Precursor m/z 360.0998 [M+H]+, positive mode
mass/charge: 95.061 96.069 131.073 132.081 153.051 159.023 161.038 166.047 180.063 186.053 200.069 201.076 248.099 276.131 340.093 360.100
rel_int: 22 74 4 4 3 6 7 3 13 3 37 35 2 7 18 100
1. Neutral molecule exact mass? 359.0915
2. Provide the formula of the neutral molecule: C15H16F3N3O2S
3. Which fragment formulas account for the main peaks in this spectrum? 340.093 C15H16F2N3O2S+, 200.069 C10H9F3N+, 186.053 C9H7F3N+, 161.038 C5H9N2O2S+, 132.081 C9H10N+, 131.073 C9H9N+, 96.069 C5H8N2+, 95.061 C5H7N2+
4. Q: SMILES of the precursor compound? Cc1c(S(=O)(=O)N2CCCc3c2cccc3C(F)(F)F)cnn1C
5. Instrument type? Bruker timsTOF Pro 2
6. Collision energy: 20/40/60 eV combined
7. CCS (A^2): 173.3
